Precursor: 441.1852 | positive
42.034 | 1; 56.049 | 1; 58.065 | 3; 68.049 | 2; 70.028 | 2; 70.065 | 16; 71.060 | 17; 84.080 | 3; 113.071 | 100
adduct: [M+H]+
formula: C24H26ClFN4O
smiles: O=C1NCCN1CCN1CCC(c2cn(-c3ccc(F)cc3)c3ccc(Cl)cc23)CC1
name: Sertindole
instrument: Orbitrap ID-X
collision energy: NCE 60
